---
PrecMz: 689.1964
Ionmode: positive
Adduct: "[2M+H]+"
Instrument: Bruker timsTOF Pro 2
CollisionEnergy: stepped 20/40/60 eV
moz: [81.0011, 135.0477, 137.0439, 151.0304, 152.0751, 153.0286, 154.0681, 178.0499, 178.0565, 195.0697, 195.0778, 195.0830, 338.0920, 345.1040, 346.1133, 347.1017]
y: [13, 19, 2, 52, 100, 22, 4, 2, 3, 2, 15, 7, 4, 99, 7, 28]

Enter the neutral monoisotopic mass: 344.0961
Composition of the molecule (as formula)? C15H21ClN2O3S
Substructures: sulfone, urea, benzene ring, aryl chloride
Top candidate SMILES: CC(CCS(C)(=O)=O)NC(=O)NC1CCc2cc(Cl)ccc21
